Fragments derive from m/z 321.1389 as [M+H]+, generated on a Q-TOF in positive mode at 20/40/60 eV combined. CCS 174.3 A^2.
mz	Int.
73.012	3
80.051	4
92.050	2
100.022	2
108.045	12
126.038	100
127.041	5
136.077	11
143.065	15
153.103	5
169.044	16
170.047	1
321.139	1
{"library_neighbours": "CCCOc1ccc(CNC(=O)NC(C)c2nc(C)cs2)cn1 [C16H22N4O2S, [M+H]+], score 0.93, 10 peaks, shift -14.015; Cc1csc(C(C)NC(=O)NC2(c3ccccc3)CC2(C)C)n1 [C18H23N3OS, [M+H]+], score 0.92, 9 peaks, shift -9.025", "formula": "C15H20N4O2S", "fragments": "169.044 C7H9N2OS+, 153.103 C8H13N2O+, 143.065 C6H11N2S+, 136.077 C8H10NO+, 126.038 C6H8NS+, 108.045 C6H6NO+, 80.051 C5H6N+", "rdbe": "8", "smiles": "CCOc1ncccc1CNC(=O)NC(C)c1nc(C)cs1"}
